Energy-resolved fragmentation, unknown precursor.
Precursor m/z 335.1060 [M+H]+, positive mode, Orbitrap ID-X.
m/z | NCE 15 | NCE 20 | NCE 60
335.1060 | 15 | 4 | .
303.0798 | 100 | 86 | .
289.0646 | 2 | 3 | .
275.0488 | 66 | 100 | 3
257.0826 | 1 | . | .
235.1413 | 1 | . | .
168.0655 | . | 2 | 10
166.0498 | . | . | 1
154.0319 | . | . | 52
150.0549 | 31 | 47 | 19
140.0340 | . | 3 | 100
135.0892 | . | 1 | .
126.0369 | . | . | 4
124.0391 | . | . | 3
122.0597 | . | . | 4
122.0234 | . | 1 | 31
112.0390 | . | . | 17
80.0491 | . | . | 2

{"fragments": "303.0798 C15H15N2O3S+; 275.0488 C13H11N2O3S+; 154.0319 C7H8NOS+; 150.0549 C8H8NO2+; 122.0234 C6H4NO2+", "formula": "C16H18N2O4S", "smiles": "CCOc1ncccc1C(=O)Nc1sc(C)c(C)c1C(=O)OC", "name": "methyl 2-{[(2-ethoxy-3-pyridinyl)carbonyl]amino}-4,5-dimethyl-3-thiophenecarboxylate"}
